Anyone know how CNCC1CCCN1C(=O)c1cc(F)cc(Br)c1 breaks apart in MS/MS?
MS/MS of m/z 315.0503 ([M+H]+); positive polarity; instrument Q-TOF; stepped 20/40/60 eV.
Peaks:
major [above 30% of base peak]: 284.0084 [C12H12BrFNO+]; 200.9363 [C7H3BrFO+]; 172.9405 [C6H3BrF+]
moderate [5-30%]: 315.0511 [C13H17BrFN2O+]
minor [below 5%]: 94.0220 [C6H3F+]; 186.9560
Collision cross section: 166.7
